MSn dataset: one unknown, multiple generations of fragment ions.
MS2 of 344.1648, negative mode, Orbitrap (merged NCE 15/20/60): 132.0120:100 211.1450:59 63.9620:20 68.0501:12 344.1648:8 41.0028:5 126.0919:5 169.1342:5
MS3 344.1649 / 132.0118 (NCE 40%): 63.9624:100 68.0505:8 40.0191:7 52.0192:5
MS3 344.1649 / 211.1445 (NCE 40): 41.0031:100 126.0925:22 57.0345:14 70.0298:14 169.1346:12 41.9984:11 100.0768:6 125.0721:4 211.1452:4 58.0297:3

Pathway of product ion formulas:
C15H26N3O4S-, minus C11H20N2O2 gives C4H6NO2S-
C15H26N3O4S-, minus C4H7NO2S gives C11H19N2O2-
Question: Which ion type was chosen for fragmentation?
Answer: [M-H]-
Question: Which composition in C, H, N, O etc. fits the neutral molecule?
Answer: C15H27N3O4S
Question: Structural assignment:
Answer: CC(C)N1C(=O)CN(C(=O)CC2(C)CCS(=O)(=O)N2)CC1(C)C
